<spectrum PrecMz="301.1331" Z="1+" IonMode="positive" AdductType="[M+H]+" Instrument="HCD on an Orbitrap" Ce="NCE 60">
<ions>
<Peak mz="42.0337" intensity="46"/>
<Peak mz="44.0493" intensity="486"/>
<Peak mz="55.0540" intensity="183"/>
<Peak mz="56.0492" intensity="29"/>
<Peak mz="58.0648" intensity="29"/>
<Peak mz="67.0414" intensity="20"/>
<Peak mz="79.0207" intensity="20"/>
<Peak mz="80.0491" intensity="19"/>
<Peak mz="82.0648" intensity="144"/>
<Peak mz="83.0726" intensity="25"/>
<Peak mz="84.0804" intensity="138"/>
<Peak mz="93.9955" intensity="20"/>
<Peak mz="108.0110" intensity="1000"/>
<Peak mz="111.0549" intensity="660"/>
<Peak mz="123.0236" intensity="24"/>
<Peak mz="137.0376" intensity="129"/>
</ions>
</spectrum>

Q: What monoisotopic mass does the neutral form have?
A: 300.1256
Q: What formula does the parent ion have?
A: C12H21N4O3S+
Q: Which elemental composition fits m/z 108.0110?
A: C2H6NO2S+
Q: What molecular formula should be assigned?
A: C12H20N4O3S
Q: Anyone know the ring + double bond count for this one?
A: 5
Q: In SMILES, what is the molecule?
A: Cc1cnc(OC2CCN(S(=O)(=O)N(C)C)CC2)nc1
